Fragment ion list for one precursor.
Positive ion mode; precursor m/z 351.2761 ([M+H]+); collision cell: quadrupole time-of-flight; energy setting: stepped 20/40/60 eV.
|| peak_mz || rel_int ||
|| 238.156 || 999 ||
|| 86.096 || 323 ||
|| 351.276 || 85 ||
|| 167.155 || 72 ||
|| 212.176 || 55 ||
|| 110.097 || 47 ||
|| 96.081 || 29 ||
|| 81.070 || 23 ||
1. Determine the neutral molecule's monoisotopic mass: 350.2682
2. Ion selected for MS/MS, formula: C19H35N4O2+
3. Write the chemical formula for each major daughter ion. 238.156 C12H20N3O2+; 212.176 C11H22N3O+; 167.155 C10H19N2+; 110.097 C7H12N+; 86.096 C5H12N+
4. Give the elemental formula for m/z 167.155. C10H19N2+
5. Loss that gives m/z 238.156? C7H15N
6. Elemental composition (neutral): C19H34N4O2
7. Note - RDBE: 5
8. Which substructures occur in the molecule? amide; tertiary amine; urea; pyrrolidine
9. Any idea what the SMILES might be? CCN1CCC2CCC(C1)N2CC(=O)NC(=O)NC1CCCCC1C
